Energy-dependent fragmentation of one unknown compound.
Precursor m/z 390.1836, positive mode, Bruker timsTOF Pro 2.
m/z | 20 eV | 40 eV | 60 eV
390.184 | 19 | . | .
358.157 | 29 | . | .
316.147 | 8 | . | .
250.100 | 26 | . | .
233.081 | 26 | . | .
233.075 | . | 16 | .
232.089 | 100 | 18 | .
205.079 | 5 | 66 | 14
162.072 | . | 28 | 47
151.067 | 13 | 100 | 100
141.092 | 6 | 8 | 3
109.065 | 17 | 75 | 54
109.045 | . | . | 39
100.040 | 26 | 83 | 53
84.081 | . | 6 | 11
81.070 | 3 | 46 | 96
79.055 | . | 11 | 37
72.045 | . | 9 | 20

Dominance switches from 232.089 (C12H11FN3O+) to 151.067 (C8H8FN2+) across the collision energy range.
{"adduct": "[M+H]+", "fragments": "358.157 C19H21FN3O3+, 250.100 C12H13FN3O2+, 232.089 C12H11FN3O+, 205.079 C11H10FN2O+, 151.067 C8H8FN2+, 109.065 C7H9O+, 109.045 C7H6F+, 100.040 C4H6NO2+", "formula": "C20H24FN3O4", "smiles": "COC(=O)CC1(NC(=O)CCc2nc(-c3ccc(F)c(C)c3)no2)CCCC1"}
